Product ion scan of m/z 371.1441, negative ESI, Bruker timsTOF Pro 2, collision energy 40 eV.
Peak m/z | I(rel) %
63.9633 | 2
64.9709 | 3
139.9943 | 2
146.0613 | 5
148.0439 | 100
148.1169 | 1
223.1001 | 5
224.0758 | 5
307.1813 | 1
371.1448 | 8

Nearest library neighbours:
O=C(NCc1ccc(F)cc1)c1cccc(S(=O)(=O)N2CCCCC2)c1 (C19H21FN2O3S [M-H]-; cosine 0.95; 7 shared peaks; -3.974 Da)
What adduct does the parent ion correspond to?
[M-H]-
Candidate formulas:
C14H23F3N2O6 (+1.5 ppm), C20H24N2O3S (+1.6 ppm), C18H21FN6S (-5.0 ppm), C25H24OS (-9.2 ppm); 97 CHNOPSFCl formulas within 10 ppm
Provide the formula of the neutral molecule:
C20H24N2O3S
Label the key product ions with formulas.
224.0758 C11H14NO2S-; 223.1001 C15H13NO-; 148.0439 C5H10NO2S-; 146.0613 C9H8NO-
Candidate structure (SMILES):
Cc1cccc(NC(=O)c2cccc(S(=O)(=O)NC3CCCC3)c2)c1C
State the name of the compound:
3-(cyclopentylsulfamoyl)-N-(2,3-dimethylphenyl)benzamide
